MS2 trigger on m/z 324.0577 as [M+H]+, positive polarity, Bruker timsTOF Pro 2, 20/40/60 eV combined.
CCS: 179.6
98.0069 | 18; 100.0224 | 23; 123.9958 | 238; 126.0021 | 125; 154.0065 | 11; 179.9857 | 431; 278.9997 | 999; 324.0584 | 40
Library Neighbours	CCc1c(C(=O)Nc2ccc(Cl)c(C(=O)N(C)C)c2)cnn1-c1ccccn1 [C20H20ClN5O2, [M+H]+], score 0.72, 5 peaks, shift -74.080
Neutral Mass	323.0495
Formula	C14H14ClN3O2S
Fragments	278.9997 C12H8ClN2O2S+; 126.0021 C5H4NOS+
Smiles	CCNC(=O)c1cc(Cl)ccc1NC(=O)c1scnc1C
